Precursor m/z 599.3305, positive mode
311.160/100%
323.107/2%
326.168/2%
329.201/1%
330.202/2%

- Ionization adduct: [2M+Na]+
- State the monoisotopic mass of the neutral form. 288.1699
- Formula: C14H20N6O
- MS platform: Bruker timsTOF Pro 2
- Collision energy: 20 eV
- Collision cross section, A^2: 243.1
